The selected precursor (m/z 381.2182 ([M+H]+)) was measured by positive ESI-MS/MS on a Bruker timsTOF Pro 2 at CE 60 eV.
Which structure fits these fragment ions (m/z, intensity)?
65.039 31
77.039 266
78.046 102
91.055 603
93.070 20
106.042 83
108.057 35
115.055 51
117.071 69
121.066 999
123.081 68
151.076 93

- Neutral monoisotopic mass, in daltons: 380.2100
- Label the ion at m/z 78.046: C6H6+
- Give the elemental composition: C23H28N2O3
- Rings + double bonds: 11
- Which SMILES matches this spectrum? COc1ccc(OC)c(CN2CCN(C(=O)C3(c4ccccc4)CC3)CC2)c1
